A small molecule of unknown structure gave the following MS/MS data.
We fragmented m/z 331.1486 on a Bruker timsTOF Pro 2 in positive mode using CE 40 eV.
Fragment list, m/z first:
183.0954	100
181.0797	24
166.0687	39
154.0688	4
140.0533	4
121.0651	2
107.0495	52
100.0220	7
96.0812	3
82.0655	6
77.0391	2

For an [M+H]+ ion, the uncharged species has mass 331.1486 - 1.0073 = 330.1413 Da.
For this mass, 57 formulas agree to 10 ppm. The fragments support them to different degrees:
C15H23FN2O3S -0.1 ppm, 100%
C18H22N2O2S +3.4 ppm, 100%
C13H23ClN6S +6.0 ppm, 99%
C15H26N2O2S2 -6.8 ppm, 100%
C18H22N2O2S and C15H26N2O2S2 tie on the fragments. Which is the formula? C18H22N2O2S (+3.4 ppm, RDBE 9).
Identify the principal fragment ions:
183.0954 C9H15N2S+, loss of C9H8O2
181.0797 C9H13N2S+, loss of C9H10O2
166.0687 C9H12NS+, loss of C9H11NO2
154.0688 C8H12NS+, loss of C10H11NO2
140.0533 C7H10NS+, loss of C11H13NO2
107.0495 C7H7O+, loss of C11H16N2OS; hydroxybenzyl
100.0220 C4H6NS+, loss of C14H17NO2
96.0812 C6H10N+, loss of C12H13NO2S
82.0655 C5H8N+, loss of C13H15NO2S
Fragment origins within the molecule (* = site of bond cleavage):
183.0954 *N1CCC(c2ncc(C)s2)CC1
181.0797 *N1CCC(c2ncc(C)s2)CC1
166.0687 *CCC(CC*)c1ncc(C)s1
107.0495 *Cc1ccc(O)cc1
With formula C18H22N2O2S, the structure that explains the spectrum is Cc1cnc(C2CCN(C(=O)CCc3ccc(O)cc3)CC2)s1.
